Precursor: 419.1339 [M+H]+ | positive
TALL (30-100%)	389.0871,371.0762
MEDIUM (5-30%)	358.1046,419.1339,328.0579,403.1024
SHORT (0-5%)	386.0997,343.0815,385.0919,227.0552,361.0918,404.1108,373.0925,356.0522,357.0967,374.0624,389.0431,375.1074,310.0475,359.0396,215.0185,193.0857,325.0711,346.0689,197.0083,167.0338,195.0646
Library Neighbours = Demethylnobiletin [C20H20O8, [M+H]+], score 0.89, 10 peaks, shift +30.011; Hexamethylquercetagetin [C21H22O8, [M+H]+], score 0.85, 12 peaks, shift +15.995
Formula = C21H22O9
Fragments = 389.0871 C19H17O9+, 371.0762 C19H15O8+, 358.1046 C19H18O7+
Rdbe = 11
Smiles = COc1cc(-c2cc(=O)c3c(O)c(OC)c(OC)c(OC)c3o2)cc(OC)c1OC
Name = Gardenin A
Instrument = Orbitrap ID-X
Collision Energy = 45% (normalized)
